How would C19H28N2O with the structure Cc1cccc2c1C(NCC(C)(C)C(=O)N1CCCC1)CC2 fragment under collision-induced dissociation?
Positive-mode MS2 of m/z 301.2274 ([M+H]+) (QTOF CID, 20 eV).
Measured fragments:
dominant [over 30%]: 131.086	154.124	171.150. intermediate [5 to 30%]: 72.081	301.227.
CCS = 176.3
